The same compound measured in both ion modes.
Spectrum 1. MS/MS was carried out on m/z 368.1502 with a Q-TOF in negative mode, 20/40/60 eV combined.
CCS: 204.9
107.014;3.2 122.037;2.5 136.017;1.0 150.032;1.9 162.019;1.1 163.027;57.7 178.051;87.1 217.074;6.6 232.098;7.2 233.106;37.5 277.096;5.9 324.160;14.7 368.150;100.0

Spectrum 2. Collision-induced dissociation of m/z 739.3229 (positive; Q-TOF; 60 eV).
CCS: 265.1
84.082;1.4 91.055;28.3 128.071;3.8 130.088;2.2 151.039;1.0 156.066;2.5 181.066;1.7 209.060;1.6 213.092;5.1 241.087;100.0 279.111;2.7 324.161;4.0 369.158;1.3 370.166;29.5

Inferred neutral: 369.1575 from 368.1502 as [M-H]-; 369.1578 from 739.3229 as [2M+H]+
Which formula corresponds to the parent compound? C21H23NO5. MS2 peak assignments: from the [2M+H]+ precursor, 370.166 C21H24NO5+; 324.161 C20H22NO3+; 241.087 C15H13O3+; 213.092 C14H13O2+; 91.055 C7H7+. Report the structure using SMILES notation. COc1cc(C(=O)N2CCC(C)(C(=O)O)C2)ccc1OCc1ccccc1.
